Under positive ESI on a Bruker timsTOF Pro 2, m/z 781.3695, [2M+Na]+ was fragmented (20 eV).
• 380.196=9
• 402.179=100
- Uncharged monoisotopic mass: 379.1896
- Which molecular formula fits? C22H25N3O3
- Precursor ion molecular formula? C44H50N6NaO6+
- RDB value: 12
